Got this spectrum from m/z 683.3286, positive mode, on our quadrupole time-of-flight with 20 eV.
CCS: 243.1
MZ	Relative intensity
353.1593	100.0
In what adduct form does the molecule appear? [2M+Na]+. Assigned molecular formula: C17H22N4O3. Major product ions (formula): 353.1593 C17H22N4NaO3+.
